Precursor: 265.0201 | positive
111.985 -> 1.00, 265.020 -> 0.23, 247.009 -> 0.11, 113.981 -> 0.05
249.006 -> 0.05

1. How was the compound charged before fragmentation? [M+H-CH3OH]+
2. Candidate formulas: C13H13ClN2O2S (+1.4 ppm), C6H16Cl2FN4O2P (+6.2 ppm), C9H13ClN2O7 (-7.1 ppm), C10H13FO7S (+8.2 ppm); 73 CHNOPSFCl formulas within 10 ppm
3. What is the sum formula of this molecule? C13H13ClN2O2S
4. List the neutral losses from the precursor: H2O (water) to 247.009
5. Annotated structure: COC(CNC(=O)c1cscn1)c1ccc(Cl)cc1
6. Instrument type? Bruker timsTOF Pro 2
7. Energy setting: 20 eV
8. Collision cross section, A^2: 156.2
